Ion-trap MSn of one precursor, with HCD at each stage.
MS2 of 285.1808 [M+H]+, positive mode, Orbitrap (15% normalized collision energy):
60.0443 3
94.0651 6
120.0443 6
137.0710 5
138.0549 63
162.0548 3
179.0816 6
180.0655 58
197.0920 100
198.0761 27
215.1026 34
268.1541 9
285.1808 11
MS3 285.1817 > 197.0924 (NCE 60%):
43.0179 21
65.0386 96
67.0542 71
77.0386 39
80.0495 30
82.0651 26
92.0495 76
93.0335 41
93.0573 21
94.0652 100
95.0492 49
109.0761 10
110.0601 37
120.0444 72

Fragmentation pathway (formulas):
C14H25N2O4+ -(C5H12O)-> C9H13N2O3+
1. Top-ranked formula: C14H24N2O4
2. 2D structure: CCC(CC)OC1C=C(C(=O)O)CC(N)C1NC(C)=O
3. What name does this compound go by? Oseltamivir acid
